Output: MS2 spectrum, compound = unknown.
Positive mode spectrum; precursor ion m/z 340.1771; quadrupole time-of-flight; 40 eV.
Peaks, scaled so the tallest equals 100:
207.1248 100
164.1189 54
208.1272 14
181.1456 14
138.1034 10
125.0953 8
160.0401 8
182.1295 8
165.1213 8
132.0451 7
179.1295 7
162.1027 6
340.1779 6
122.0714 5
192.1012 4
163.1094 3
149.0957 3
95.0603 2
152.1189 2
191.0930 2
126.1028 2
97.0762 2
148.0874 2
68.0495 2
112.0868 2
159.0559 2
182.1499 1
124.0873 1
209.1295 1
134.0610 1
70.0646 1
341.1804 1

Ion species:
[M+H]+
Neutral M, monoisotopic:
339.1695
Q: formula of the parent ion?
C18H22N5O2+
Peak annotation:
207.1248 C10H15N4O+; 181.1456 C9H17N4+; 164.1189 C9H14N3+; 160.0401 C9H6NO2+; 138.1034 C7H12N3+
Determine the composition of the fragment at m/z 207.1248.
C10H15N4O+
What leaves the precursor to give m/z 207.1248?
C8H7NO
Identify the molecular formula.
C18H21N5O2
Ring/double-bond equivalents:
11
Which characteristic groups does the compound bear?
amide, benzene ring
Enter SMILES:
C(C(=O)NC1CCc2nnc(C(C)C)n2C1)c1noc2ccccc12
